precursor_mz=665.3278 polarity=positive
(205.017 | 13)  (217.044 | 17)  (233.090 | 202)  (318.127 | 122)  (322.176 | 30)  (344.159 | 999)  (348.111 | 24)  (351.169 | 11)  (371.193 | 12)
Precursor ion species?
[2M+Na]+
Calculate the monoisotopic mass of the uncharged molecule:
321.1689
Which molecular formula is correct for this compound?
C16H23N3O4
Which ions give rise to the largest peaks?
344.159 C16H23N3NaO4+
What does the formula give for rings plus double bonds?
7
SMILES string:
O=C(O)C1CCCCN1C(=O)CCc1nc(C2CCCC2)no1
Instrument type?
Bruker timsTOF Pro 2
Energy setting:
20/40/60 eV combined
Collision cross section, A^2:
244.5
